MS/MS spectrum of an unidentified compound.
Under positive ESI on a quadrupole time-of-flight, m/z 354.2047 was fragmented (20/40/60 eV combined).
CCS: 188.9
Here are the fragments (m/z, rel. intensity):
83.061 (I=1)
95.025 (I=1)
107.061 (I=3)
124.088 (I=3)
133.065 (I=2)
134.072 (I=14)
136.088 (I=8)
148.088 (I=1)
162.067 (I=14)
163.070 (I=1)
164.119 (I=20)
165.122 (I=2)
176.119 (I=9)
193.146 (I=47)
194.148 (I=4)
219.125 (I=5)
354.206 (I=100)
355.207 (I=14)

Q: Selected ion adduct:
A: [M+H]+
Q: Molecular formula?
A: C18H23N7O
Q: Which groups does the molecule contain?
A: amide, aniline nitrogen, piperidine, pyrimidine
Q: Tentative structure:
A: Nc1nc(C2CC2)ncc1C(=O)N1CCCC(c2nnc3n2CCC3)C1
Q: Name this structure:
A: 2-cyclopropyl-5-(3-{5H,6H,7H-pyrrolo[2,1-c][1,2,4]triazol-3-yl}piperidine-1-carbonyl)pyrimidin-4-amine
